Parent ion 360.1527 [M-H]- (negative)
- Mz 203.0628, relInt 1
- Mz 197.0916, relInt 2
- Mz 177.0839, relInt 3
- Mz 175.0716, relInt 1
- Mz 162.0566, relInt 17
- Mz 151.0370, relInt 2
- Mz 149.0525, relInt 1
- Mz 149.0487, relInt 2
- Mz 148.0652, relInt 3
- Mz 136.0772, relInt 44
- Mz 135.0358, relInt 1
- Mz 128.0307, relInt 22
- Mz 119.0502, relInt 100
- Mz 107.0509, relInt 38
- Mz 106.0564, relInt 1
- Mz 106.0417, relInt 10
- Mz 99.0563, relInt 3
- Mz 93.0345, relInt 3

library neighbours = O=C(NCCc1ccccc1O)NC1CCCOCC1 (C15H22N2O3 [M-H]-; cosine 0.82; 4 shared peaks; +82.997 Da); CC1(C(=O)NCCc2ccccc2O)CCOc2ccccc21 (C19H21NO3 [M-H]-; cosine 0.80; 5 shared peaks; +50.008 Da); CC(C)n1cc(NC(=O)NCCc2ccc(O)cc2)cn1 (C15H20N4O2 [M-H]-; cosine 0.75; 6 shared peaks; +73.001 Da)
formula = C19H21F2N3O2
precursor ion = C19H20F2N3O2-
fragments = 177.0839 C10H10FN2-; 162.0566 C9H8NO2-; 136.0772 C8H10NO-; 128.0307 C6H4F2N-; 119.0502 C8H7O-; 99.0563 C4H7N2O-
smiles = O=C(NCCc1cccc(O)c1)NC1CCN(c2c(F)cccc2F)C1
instrument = Bruker timsTOF Pro 2
collision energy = 40 eV
ccs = 184.2
